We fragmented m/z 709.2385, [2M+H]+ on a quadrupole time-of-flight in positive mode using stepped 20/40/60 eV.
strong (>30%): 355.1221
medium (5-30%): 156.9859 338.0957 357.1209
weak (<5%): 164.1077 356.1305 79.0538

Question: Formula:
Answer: C17H20ClFN2O3
Question: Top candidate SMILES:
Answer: NC(=O)C1CCOC1C1CCN(C(=O)c2ccc(F)cc2Cl)CC1
